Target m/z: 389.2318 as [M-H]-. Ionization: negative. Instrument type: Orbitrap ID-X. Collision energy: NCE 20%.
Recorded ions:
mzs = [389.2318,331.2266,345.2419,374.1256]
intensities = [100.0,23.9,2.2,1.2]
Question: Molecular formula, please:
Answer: C23H34O5
Question: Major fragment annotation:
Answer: 331.2266 C21H31O3-
Question: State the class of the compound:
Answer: Phenoxyacetic acid derivatives
Question: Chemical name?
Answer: Treprostinil
Question: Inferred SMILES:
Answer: CCCCCC(O)CCC1C(O)CC2Cc3c(cccc3OCC(=O)O)CC21
